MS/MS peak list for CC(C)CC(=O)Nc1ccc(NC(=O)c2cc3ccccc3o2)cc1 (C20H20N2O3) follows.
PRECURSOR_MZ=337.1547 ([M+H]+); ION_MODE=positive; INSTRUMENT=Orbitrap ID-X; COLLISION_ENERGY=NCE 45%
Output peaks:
Big peaks (above 30% of base peak)	107.0598 [C6H7N2+],145.0279 [C9H5O2+],253.0971 [C15H13N2O2+]
Mid-size peaks (5-30%)	57.0695 [C4H9+],85.0643 [C5H9O+],91.0537 [C7H7+],119.0486 [C8H7O+],135.0547 [C7H7N2O+],337.1545 [C20H21N2O3+]
Small peaks (below 5%)	108.0676 [C6H8N2+],235.0864 [C15H11N2O+],319.1438 [C20H19N2O2+]
